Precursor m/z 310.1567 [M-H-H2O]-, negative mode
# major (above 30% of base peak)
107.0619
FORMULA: C18H23N3O3
FRAGMENTS: 107.0619 C6H7N2-
SMILES: CCn1ccnc1C1OCCC1NC(=O)C(OC)c1ccccc1
INSTRUMENT: Bruker timsTOF Pro 2
COLLISION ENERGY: 40 eV
CCS: 182.0
